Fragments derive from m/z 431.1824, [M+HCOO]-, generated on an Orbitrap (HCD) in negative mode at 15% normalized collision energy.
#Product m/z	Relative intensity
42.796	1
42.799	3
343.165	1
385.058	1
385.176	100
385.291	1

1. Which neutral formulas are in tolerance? C21H26N2O5 (+0.1 ppm), C20H32FO2PS (-0.7 ppm), C11H24F2N8O5 (+1.1 ppm); 42 CHNOPSFCl formulas within 5 ppm
2. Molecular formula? C21H26N2O5
3. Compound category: Organoheterocyclic compounds > Benzoxazines > Benzoxazinones
4. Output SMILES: COc1ccc(CC(C)(C)NCC(O)c2cc(O)cc3c2OCC(=O)N3)cc1
5. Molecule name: Olodaterol
